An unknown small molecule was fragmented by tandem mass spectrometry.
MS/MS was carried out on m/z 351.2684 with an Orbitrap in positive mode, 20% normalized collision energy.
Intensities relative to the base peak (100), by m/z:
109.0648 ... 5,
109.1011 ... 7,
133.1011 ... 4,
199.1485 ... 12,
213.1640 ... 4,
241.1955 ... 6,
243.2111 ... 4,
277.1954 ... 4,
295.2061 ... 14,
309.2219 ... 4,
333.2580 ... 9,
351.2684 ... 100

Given [M+H-H2O]+, one obtains M = 351.2684 + 17.0033 = 368.2717 Da.
11 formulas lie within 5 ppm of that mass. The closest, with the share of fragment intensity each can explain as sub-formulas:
C16H38FN4O2P +0.1 ppm, 82%
C17H38ClFN4O -0.4 ppm, 30%
C25H36O2 +0.4 ppm, 100%
C15H34F2N6O2 +1.5 ppm, 71%
C18H33FN6O +4.6 ppm, 57%
C25H36O2 was retained as the molecular formula: +0.4 ppm, RDBE 8, best fragment agreement.
Fragment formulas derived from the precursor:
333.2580 C25H33+, loss of water (H2O)
295.2061 C21H27O+, loss of C4H8
277.1954 C21H25+, loss of C4H10O
243.2111 C18H27+, loss of C7H8O
241.1955 C18H25+, loss of C7H10O
213.1640 C16H21+, loss of C9H14O
199.1485 C15H19+, loss of C10H16O
109.1011 C8H13+, loss of C17H22O
109.0648 C7H9O+, loss of C18H26
NPClassifier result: Terpenoids; Sesterterpenoids; Ophiobolane sesterterpenoids
So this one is (6a)-21,21-O-dihydroophiobolin G, C25H36O2, with SMILES CC(C)=CC=CC(C)C1CCC2(C)CC3C(C)=CC(=O)C3C(CO)=CCC12.
